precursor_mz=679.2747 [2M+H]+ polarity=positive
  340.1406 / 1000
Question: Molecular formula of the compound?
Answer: C17H17N5O3
Question: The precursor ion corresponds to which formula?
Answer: C34H35N10O6+
Question: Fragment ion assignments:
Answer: 340.1406 C17H18N5O3+
Question: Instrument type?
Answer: Bruker timsTOF Pro 2
Question: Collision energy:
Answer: 20 eV
Question: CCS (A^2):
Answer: 239.0
